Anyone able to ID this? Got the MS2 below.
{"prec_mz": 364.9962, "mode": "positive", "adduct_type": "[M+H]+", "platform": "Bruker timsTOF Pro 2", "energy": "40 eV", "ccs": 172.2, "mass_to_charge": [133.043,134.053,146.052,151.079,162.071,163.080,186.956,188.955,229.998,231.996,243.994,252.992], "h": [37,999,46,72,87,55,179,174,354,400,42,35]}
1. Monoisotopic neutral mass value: 363.9893
2. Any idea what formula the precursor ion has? C12H15BrFN2O3S+
3. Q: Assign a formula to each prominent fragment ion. 229.998 C9H10BrFN+, 186.956 C7H5BrF+, 162.071 C10H9FN+, 134.053 C9H7F+, 133.043 C4H9N2OS+
4. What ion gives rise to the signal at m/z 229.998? C9H10BrFN+
5. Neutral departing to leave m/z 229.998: C3H5NO3S
6. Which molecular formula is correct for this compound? C12H14BrFN2O3S
7. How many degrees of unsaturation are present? 6
8. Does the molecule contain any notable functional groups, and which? amide; sulfonamide; benzene ring; aryl fluoride; aryl bromide
9. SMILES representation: CNS(=O)(=O)CC(=O)NC1CC1c1ccc(Br)c(F)c1
